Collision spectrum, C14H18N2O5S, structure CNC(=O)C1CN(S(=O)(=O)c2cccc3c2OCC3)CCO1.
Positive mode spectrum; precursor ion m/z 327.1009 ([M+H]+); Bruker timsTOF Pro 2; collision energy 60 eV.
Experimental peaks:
big peaks (above 30% of base peak): m/z 91.0544 [C7H7+]
mid-size peaks (5-30%): m/z 119.0493 [C8H7O+] 86.0600 [C4H8NO+] 118.0421 [C8H6O+] 65.0386 [C5H5+] 107.0495 [C7H7O+]
small peaks (below 5%): m/z 135.0448 79.0542 [C6H7+] 84.0444 [C4H6NO+] 77.0390 [C6H5+] 167.0171 [C8H7O2S+]
